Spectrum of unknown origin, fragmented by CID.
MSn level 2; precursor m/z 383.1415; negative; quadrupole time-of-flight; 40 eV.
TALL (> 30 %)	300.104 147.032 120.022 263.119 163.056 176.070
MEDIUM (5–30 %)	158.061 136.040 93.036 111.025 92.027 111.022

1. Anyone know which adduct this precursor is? [M-H]-
2. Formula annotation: C21H21FN2O4
3. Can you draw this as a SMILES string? O=C(CN1C(=O)CCOc2ccccc21)NC1CCCOc2ccc(F)cc21
